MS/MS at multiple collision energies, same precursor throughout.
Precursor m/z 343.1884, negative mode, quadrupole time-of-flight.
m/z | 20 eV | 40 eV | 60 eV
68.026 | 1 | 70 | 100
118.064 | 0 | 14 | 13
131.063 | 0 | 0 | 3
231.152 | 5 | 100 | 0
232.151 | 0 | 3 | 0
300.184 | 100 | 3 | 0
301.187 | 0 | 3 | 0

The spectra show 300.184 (C16H22N5O-) as the strongest signal at low energy, with 68.026 (C2H2N3-) taking its place at high energy.
adduct	[M-H]-
fragments	300.184 C16H22N5O-, 68.026 C2H2N3-
formula	C17H24N6O2
smiles	C(C)(C)CC(NC(N)=O)C(=O)NCc1ccc(Cn2cncn2)cc1
name	2-(carbamoylamino)-4-methyl-N-({4-[(1H-1,2,4-triazol-1-yl)methyl]phenyl}methyl)pentanamide
